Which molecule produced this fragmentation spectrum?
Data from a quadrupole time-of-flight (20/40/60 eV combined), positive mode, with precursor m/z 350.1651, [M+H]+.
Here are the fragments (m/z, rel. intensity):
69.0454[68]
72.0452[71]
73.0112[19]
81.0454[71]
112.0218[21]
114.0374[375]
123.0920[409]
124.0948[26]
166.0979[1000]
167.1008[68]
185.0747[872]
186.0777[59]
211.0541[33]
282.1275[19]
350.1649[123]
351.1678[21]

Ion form [M+H]+; neutral M computed as 350.1651 - 1.0073 = 349.1578.
Candidates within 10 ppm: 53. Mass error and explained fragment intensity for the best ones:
C13H24FN5O3S -1.6 ppm, 87%
C16H23N5O2S +1.7 ppm, 89%
C14H28N3O3PS -3.1 ppm, 89%
C11H24ClN9S +4.1 ppm, 85%
Parsimony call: C16H23N5O2S (+1.7 ppm, RDBE 8) beats C14H28N3O3PS, which covers the fragments equally but needs more heteroatom kinds.
Working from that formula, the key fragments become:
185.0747 C8H13N2OS+, loss of C8H11N3O
166.0979 C8H12N3O+, loss of C8H12N2OS
123.0920 C7H11N2+, loss of C9H13N3O2S
114.0374 C5H8NS+, loss of C11H16N4O2
81.0454 C4H5N2+, loss of C12H19N3O2S
The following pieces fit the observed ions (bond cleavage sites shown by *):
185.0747 *N1CCOC(c2nc(C)cs2)C1
166.0979 *C(=O)NCC(C)Cn1cccn1
123.0920 *CC(C)Cn1cccn1
114.0374 *C(*)c1nc(C)cs1
Output: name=2-(4-methyl-1,3-thiazol-2-yl)-N-[2-methyl-3-(1H-pyrazol-1-yl)propyl]morpholine-4-carboxamide; formula=C16H23N5O2S; smiles=Cc1csc(C2CN(C(=O)NCC(C)Cn3cccn3)CCO2)n1
